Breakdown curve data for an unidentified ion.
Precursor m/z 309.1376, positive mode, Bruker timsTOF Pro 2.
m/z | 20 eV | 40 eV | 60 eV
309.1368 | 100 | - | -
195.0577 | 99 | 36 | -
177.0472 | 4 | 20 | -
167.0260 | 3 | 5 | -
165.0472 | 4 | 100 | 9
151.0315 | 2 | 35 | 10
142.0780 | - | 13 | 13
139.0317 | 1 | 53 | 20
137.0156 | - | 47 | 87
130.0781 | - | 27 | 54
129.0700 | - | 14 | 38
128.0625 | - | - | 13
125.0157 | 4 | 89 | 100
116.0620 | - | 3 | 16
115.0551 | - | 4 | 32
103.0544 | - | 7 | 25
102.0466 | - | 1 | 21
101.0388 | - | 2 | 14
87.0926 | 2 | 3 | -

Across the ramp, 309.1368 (C16H22ClN2O2+) is the base peak at the low end and 125.0157 (C7H6Cl+) at the high end.
ADDUCT	[M+H]+
FRAGMENTS	195.0577 C11H12ClO+, 177.0472 C11H10Cl+, 165.0472 C10H10Cl+, 151.0315 C9H8Cl+, 142.0780 C11H10+, 139.0317 C8H8Cl+, 137.0156 C8H6Cl+, 130.0781 C10H10+
FORMULA	C16H21ClN2O2
NAME	(3R)-1-[4-(4-chlorophenyl)oxane-4-carbonyl]pyrrolidin-3-amine
SMILES	NC1CCN(C(=O)C2(c3ccc(Cl)cc3)CCOCC2)C1
